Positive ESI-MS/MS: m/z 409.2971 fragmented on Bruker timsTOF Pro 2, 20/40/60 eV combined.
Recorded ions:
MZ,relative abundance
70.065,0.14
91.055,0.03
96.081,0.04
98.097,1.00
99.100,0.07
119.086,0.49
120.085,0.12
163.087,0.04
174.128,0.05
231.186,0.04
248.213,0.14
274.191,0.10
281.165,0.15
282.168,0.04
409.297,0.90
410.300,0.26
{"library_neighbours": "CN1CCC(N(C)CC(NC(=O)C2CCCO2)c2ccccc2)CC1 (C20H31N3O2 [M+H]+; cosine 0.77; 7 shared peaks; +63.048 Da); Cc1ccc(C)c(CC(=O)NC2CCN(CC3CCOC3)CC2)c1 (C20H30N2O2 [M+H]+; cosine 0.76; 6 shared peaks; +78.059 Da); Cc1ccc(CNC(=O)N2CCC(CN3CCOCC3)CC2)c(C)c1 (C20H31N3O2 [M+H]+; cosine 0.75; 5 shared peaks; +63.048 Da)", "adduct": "[M+H]+", "candidate_formulas": "C25H36N4O (+2.2 ppm), C21H41FO6 (+2.7 ppm), C25H41FOS (+8.8 ppm); 29 CHNOPSFCl formulas within 10 ppm", "formula": "C25H36N4O", "smiles": "Cc1ccc(CNC(=O)NC(CN(C)C2CCN(C)CC2)c2ccccc2)c(C)c1"}
